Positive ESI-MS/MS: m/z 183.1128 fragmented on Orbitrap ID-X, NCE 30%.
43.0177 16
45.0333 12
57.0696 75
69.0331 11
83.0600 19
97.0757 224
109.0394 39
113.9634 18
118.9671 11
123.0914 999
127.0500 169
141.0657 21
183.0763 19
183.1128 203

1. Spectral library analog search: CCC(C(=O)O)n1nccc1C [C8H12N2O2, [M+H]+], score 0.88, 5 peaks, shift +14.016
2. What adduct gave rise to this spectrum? [M+H]+
3. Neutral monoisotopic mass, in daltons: 182.1055
4. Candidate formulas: C9H14N2O2 (0.0 ppm), C4H15ClN6 (+4.7 ppm)
5. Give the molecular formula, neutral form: C9H14N2O2
6. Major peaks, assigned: 123.0914 C7H11N2+; 97.0757 C5H9N2+; 57.0696 C4H9+
7. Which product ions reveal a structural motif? 57.0696 = butyl cation
8. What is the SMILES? Cc1n[nH]c(C)c1C(C)CC(=O)O
